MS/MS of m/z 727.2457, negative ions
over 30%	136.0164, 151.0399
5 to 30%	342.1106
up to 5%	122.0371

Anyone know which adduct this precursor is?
[M+HCOO]-
Composition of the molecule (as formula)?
C32H42O16
Major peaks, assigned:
342.1106 C19H18O6-; 151.0399 C8H7O3-
So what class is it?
Lignan glycosides
Biosynthetic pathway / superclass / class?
Shikimates and Phenylpropanoids / Lignans
Can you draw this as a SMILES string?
COc1cc(C2OCC3C(c4ccc(OC5OC(CO)C(O)C(O)C5O)c(OC)c4)OCC23)ccc1OC1OC(CO)C(O)C(O)C1O
Give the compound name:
Pinoresinol diglucoside
Instrument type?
Orbitrap ID-X
Collision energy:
NCE 60%
